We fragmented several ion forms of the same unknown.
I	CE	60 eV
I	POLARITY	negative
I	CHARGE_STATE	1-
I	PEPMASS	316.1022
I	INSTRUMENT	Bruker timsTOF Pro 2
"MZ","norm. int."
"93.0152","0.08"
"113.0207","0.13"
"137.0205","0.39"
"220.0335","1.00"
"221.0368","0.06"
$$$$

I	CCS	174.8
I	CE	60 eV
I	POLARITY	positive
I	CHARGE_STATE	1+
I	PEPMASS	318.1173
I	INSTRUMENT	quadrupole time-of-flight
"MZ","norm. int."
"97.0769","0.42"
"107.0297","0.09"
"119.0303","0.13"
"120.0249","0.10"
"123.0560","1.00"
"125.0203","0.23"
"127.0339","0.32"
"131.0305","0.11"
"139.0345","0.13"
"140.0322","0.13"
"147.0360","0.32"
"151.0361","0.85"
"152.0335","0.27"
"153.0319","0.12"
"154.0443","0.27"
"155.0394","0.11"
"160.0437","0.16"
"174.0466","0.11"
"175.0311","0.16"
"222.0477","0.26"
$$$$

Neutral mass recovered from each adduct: 317.1095 from 316.1022 as [M-H]-; 317.1100 from 318.1173 as [M+H]+.
- Determine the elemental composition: C15H13F2N5O
- What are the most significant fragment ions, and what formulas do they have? from the [M+H]+ precursor, 222.0477 C10H6F2N3O+, 174.0466 C9H5FN3+, 123.0560 C6H7N2O+, 97.0769 C5H9N2+
- Annotated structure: Cc1cc(C(=O)Nc2cc(-c3c(F)cccc3F)[nH]n2)n(C)n1
